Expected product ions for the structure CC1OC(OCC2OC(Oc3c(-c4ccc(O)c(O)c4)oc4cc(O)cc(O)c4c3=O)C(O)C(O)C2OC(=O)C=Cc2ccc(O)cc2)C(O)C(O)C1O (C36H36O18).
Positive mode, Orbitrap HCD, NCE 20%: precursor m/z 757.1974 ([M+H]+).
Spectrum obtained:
|m/z|RA|
|:-:|:-:|
|111.044|2|
|147.044|100|
|151.039|2|
|165.055|20|
|257.081|13|
|287.055|4|
|291.087|6|
|293.102|3|
|303.051|13|
|309.098|11|
